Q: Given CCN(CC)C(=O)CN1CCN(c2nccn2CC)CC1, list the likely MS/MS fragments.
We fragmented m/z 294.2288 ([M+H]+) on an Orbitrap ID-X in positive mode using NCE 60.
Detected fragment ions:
weak [≤ 5 %] | 58.065 [C3H8N+], 97.075 [C5H9N2+], 150.102 [C8H12N3+], 152.105 [C7H12N4+]
medium [5–30 %] | 70.065 [C4H8N+], 80.049 [C5H6N+], 84.055, 108.055 [C5H6N3+], 110.071 [C5H8N3+], 124.086 [C6H10N3+], 138.102 [C7H12N3+], 193.144 [C10H17N4+]
strong [> 30 %] | 82.065 [C5H8N+], 112.086 [C5H10N3+], 136.087 [C7H10N3+]
